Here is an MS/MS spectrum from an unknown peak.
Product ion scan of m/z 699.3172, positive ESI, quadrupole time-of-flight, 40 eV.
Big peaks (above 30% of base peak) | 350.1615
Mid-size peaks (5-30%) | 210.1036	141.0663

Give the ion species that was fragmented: [2M+H]+. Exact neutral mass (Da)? 349.1539. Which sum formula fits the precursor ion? C38H39N10O4+. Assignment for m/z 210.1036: C13H12N3+. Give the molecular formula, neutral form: C19H19N5O2. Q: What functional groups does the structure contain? amide; urea; benzene ring; imidazole. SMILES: N(C(=O)CN1CCCNC1=O)c1cccc(-c2nc3ccccc3[nH]2)c1.
